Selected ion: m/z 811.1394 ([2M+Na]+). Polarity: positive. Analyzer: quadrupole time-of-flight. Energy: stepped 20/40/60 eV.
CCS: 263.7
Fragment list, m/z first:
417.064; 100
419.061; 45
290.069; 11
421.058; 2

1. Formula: C18H19ClN2O4S
